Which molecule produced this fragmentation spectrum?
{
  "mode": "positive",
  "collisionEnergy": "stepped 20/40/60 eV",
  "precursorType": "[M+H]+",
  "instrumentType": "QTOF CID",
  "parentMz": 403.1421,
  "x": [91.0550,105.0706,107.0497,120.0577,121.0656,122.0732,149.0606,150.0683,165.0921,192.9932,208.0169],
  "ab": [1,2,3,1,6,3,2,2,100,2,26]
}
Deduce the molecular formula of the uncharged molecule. C21H23ClN2O4. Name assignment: 6-chloro-N-[(4,5-dimethoxy-2-methylphenyl)methyl]-5-methoxy-N-methyl-1H-indole-3-carboxamide. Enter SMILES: COc1cc2c(C(=O)N(C)Cc3cc(OC)c(OC)cc3C)c[nH]c2cc1Cl.
